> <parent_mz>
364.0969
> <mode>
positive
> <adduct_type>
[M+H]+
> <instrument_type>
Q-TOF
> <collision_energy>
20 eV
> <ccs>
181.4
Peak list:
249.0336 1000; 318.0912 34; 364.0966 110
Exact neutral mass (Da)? 363.0889. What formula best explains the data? C16H17N3O5S. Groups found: carboxylic acid; amide; sulfone; benzene ring; pyrrolidine; pyrazole. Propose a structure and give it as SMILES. CS(=O)(=O)c1ccccc1-n1cc(C(=O)N2CCCC2C(=O)O)cn1.
